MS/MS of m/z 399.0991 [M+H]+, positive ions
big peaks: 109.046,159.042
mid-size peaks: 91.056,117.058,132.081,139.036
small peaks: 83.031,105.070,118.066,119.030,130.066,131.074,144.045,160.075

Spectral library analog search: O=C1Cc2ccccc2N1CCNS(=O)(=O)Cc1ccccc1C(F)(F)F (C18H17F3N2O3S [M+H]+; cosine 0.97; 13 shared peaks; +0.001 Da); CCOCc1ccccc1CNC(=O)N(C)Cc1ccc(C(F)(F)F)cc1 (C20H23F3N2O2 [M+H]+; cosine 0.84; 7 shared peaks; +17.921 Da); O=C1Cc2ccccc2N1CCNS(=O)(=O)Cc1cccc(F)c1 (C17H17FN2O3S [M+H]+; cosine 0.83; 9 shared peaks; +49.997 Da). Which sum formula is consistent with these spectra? C18H17F3N2O3S. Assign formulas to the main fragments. 159.042 C8H6F3+, 139.036 C8H5F2+. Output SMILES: O=C1Cc2ccccc2N1CCNS(=O)(=O)Cc1cccc(C(F)(F)F)c1. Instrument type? Bruker timsTOF Pro 2. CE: 60 eV. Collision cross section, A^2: 184.7.
